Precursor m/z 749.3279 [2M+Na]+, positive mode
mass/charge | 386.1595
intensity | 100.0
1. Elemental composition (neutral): C20H21N5O2
2. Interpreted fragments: 386.1595 C20H21N5NaO2+
3. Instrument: Bruker timsTOF Pro 2
4. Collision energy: 20 eV
5. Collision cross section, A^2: 261.3
